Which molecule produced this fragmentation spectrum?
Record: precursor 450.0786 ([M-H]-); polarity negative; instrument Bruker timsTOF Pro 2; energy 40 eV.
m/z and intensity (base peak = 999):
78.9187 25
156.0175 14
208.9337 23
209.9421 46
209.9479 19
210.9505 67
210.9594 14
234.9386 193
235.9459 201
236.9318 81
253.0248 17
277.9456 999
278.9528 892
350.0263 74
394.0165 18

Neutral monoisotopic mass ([M-H]-): 450.0786 + 1.0073 = 451.0859 Da
The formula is C18H22BrN5O4 (+0.8 ppm, RDBE 10).
My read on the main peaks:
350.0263 C13H13BrN5O2-, loss of a Boc group, as isobutene + CO2 (C5H8O2)
278.9528 C9H4BrN4O2-, loss of C9H17NO2
210.9505 C7H4BrN2O-, loss of C11H17N3O3
Solution: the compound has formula C18H22BrN5O4 and SMILES CC(C)C(NC(=O)OC(C)(C)C)c1noc(-c2cc(Br)cc3[nH]c(=O)[nH]c23)n1.
